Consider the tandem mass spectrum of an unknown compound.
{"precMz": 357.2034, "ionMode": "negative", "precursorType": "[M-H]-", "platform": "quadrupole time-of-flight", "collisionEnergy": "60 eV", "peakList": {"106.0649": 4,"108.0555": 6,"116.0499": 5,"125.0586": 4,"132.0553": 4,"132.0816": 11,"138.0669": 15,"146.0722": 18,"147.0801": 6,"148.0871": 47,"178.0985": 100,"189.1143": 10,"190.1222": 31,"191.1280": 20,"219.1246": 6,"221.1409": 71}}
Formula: C18H26N6O2
Smiles: CCn1cc(CC(=O)N2CC(c3nc(COC)n[nH]3)C(C3CC3)C2)cn1
